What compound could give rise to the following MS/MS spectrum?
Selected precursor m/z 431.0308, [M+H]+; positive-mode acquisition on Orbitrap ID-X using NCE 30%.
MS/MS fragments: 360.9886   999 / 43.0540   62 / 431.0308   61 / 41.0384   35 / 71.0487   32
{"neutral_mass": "430.0233", "precursor_ion": "C17H15Cl2F2N4OS+", "fragments": "360.9886 C13H9Cl2F2N4S+, 71.0487 C4H7O+, 43.0540 C3H7+, 41.0384 C3H5+", "formula": "C17H14Cl2F2N4OS", "rdbe": "11", "class": "Azoles / Pyrazoles", "groups": "amide, benzene ring, pyrazole, thiazole, aryl chloride", "name": "BMS-5", "smiles": "CC(C)C(=O)Nc1ncc(-c2cc(C(F)F)nn2-c2c(Cl)cccc2Cl)s1"}
